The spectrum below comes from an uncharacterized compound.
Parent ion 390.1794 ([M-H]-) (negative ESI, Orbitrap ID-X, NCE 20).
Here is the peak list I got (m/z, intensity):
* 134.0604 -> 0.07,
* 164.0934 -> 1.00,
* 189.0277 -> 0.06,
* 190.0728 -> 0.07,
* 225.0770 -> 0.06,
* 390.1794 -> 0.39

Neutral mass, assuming [M-H]-: 390.1794 + 1.0073 = 391.1867 Da.
38 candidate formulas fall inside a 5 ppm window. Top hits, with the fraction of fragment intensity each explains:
C19H21N9O -0.6 ppm, 100%
C16H30N3O6P -1.4 ppm, 100%
C17H30ClN3O5 -1.8 ppm, 100%
C16H22FN9O2 -3.5 ppm, 100%
Candidate C19H21N9O preferred (-0.6 ppm, RDBE 14); candidates such as C16H30N3O6P achieve the same coverage only with more heteroatom kinds.
The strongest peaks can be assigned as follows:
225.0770 C12H9N4O-, loss of C7H11N5
190.0728 C8H8N5O-, loss of C11H12N4
164.0934 C7H10N5-, loss of C12H10N4O
Fragmentation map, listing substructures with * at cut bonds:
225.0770 *C(=O)Nc1cccc(-c2n[nH]c(C3CC3)n2)c1
190.0728 *C(=O)C1=C(C)N(C)c2nnnn2C1C
164.0934 *C1=C(C)N(C)c2nnnn2C1C
Identified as CC1=C(C(=O)Nc2cccc(-c3n[nH]c(C4CC4)n3)c2)C(C)n2nnnc2N1C (molecular formula C19H21N9O).
